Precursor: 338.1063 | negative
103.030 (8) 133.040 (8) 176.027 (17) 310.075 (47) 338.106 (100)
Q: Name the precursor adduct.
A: [M-H]-
Q: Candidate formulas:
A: C14H23F2NO2S2 (-0.7 ppm), C19H18ClN3O (-0.8 ppm), C11H22ClN5O3S (+1.1 ppm), C17H14FN5O2 (+1.2 ppm); 32 CHNOPSFCl formulas within 5 ppm
Q: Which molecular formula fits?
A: C19H18ClN3O
Q: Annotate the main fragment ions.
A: 310.075 C17H13ClN3O-; 176.027 C10H7ClN-; 133.040 C7H5N2O-
Q: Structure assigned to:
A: 4-(4-CHLOROPHENYL)-1-ETHYL-N-[(PYRIDIN-3-YL)METHYL]-1H-PYRROLE-2-CARBOXAMIDE
Q: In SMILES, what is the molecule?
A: CCn1cc(-c2ccc(Cl)cc2)cc1C(=O)NCc1cccnc1
Q: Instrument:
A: Orbitrap ID-X
Q: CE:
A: NCE 20
